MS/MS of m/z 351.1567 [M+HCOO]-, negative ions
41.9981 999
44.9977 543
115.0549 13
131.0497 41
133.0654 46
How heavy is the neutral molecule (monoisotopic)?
306.1580
Formula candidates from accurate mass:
C16H22N2O4 (+1.8 ppm), C17H18N6 (-2.6 ppm), C14H27O5P (-3.6 ppm); 12 CHNOPSFCl formulas within 5 ppm
Anyone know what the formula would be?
C16H22N2O4
Top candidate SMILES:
NC(=O)C(O)C(Cc1ccccc1)NC(=O)OC1CCCC1
MS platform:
Orbitrap ID-X
Which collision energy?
60% (normalized)
